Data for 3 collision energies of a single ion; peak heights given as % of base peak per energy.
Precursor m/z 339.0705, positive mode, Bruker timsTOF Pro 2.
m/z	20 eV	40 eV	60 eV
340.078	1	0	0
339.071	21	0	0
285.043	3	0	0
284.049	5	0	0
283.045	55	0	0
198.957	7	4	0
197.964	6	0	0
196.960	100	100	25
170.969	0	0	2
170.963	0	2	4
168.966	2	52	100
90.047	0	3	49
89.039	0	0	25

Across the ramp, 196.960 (C8H6BrO+) is the base peak at the low end and 168.966 (C7H6Br+) at the high end.
What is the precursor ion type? [M+H]+
Based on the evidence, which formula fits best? C15H19BrN2O2
Give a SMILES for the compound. c1(C(=O)N2CCN(C(=O)CC)CC2)cc(C)cc(Br)c1
